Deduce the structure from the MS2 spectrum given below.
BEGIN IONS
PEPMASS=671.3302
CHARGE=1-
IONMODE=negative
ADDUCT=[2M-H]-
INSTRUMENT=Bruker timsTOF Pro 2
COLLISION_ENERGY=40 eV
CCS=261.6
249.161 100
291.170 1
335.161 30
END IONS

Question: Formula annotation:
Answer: C17H24N2O5
Question: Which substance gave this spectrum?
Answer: 3-{1-[3-(oxan-2-yl)propanoyl]piperidin-4-yl}-1,2-oxazole-5-carboxylic acid
Question: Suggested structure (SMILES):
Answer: O=C(O)c1cc(C2CCN(C(=O)CCC3CCCCO3)CC2)no1
